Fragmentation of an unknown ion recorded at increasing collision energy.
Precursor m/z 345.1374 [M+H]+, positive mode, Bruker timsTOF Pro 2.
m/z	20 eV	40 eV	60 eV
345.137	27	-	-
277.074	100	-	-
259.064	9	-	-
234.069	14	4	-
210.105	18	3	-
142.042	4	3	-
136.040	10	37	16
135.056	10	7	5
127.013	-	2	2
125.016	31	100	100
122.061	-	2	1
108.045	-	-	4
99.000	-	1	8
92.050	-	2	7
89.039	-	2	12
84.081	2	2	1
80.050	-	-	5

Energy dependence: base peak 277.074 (C14H14ClN2O2+) at low CE -> 125.016 (C7H6Cl+) at high CE.
What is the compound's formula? C19H21ClN2O2
Canonical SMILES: Cc1cc(=O)c(C(=O)N(Cc2ccccc2Cl)C2CCCC2)c[nH]1
